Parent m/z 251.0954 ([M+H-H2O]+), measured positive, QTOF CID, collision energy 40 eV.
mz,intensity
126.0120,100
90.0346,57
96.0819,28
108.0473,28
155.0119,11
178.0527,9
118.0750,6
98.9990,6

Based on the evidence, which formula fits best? C13H17ClN2O2. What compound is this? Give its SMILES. Cc1cnc(C(=O)N(C)CC(O)C2CC2)cc1Cl.
